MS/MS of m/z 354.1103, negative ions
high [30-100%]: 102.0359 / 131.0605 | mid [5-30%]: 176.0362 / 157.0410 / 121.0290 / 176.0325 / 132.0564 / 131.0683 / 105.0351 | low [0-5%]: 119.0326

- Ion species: [M+HCOO]-
- Mass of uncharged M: 309.1113
- What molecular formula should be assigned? C17H15N3O3
- Write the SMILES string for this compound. c1(CNC(=O)NCc2cccc(C#N)c2)ccc2c(c1)OCO2
- Instrument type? Bruker timsTOF Pro 2
- Energy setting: 40 eV
- Collision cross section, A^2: 187.1
